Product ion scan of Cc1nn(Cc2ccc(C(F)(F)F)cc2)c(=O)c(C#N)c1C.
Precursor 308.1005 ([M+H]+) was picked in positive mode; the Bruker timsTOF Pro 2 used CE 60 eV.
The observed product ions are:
mz,intensity,formula
159.0422,436,C8H6F3+
147.0361,26,
139.0360,75,
119.0296,162,C8H4F+
109.0451,999,C7H6F+
99.0230,47,
89.0384,20,C7H5+
83.0293,56,
